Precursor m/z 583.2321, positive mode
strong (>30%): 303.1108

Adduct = [2M+Na]+
Formula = C17H16N2O2
Fragments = 303.1108 C17H16N2NaO2+
Instrument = Bruker timsTOF Pro 2
Collision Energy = 40 eV
Ccs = 234.6
